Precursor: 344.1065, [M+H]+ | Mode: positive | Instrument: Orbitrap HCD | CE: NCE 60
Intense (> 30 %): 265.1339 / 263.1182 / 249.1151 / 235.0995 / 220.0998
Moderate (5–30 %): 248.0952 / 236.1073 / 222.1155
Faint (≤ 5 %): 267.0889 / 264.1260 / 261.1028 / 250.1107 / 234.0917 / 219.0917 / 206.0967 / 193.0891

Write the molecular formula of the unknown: C17H17N3O3S
What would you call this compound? Enpp-1-IN-1
Predicted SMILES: c1cc(-c2ccnc3cc(OC)ccc23)ccc1CNS(N)(=O)=O
